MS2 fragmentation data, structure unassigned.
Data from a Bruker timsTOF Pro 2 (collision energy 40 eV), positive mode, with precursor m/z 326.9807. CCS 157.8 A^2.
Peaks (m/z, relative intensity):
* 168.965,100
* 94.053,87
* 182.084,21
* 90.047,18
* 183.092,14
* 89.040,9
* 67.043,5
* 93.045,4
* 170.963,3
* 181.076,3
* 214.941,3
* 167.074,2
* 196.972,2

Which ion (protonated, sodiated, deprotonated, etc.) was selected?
[M+H]+
Which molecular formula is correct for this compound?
C12H11BrN2O2S
Assigned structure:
Cc1cccc(S(=O)(=O)Nc2ccccn2)c1Br
